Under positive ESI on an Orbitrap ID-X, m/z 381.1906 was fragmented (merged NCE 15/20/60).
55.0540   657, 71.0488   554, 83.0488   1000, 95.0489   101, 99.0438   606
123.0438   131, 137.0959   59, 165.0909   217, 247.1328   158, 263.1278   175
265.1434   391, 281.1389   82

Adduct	[M+H]+
Neutral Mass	380.1835
Formula	C20H28O7
Fragments	99.0438 C5H7O2+, 83.0488 C5H7O+, 55.0540 C4H7+
Class	Lipids and lipid-like molecules > Prenol lipids > Monoterpenoids
Np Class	Terpenoids > Sesquiterpenoids > Germacrane sesquiterpenoids
Smiles	CC=C(C)C(=O)OC1C=C(CO)C(=O)C(OC(=O)C(C)=CCO)C1C(C)C
Reported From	Sphaeranthus confertifolius
